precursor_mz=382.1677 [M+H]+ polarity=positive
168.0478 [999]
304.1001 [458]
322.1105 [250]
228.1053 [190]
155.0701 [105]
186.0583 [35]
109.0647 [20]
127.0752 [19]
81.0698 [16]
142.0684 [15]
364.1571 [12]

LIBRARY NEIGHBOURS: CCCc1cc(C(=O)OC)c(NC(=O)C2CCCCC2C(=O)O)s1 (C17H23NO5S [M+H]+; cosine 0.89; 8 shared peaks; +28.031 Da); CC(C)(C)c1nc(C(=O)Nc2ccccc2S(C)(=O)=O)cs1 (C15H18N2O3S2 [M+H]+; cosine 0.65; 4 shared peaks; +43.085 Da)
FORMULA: C19H27NO5S
FRAGMENTS: 322.1105 C16H20NO4S+; 304.1001 C16H18NO3S+; 168.0478 C8H10NOS+
SMILES: OC(=O)C1CCCCC1C(=O)Nc1sc(C)c(CC)c1C(=O)OC(C)C
NAME: 2-({[4-ethyl-3-(isopropoxycarbonyl)-5-methyl-2-thienyl]amino}carbonyl)cyclohexanecarboxylic acid
INSTRUMENT: Orbitrap ID-X
COLLISION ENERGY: NCE 20%
